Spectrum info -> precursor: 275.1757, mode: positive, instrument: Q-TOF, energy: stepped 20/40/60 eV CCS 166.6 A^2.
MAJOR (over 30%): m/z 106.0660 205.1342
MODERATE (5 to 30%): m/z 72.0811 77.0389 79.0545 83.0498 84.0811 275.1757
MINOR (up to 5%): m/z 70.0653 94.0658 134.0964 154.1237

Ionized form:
[M+H]+
Monoisotopic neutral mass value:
274.1681
Candidate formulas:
C16H22N2O2 (+1.1 ppm), C9H22N8S (-1.4 ppm), C14H27O3P (-5.0 ppm), C11H22F4N2O (+5.8 ppm), C14H21F3N2 (+10.0 ppm); 9 CHNOPSFCl formulas within 10 ppm
Empirical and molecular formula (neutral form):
C16H22N2O2
Note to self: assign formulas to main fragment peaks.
205.1342 C12H17N2O+, 106.0660 C7H8N+, 84.0811 C5H10N+, 83.0498 C5H7O+, 79.0545 C6H7+, 77.0389 C6H5+, 72.0811 C4H10N+
Output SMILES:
O=C(CN(CC1CCOC1)C1CC1)Nc1ccccc1
